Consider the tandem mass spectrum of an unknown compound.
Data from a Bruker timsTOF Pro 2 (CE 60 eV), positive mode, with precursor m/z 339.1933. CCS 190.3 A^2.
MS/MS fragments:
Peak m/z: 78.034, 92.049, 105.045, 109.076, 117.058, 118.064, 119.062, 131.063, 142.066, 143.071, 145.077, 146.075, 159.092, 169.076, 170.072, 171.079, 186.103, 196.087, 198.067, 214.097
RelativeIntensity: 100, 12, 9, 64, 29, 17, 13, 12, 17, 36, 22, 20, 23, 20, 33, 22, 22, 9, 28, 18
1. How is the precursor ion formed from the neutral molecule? [M+H]+
2. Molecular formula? C18H22N6O
3. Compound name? N-[(4,5-dimethyl-1H-imidazol-2-yl)methyl]-5-(propan-2-yl)-1-(pyridin-2-yl)-1H-pyrazole-4-carboxamide
4. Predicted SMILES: Cc1nc(CNC(=O)c2cnn(-c3ccccn3)c2C(C)C)[nH]c1C
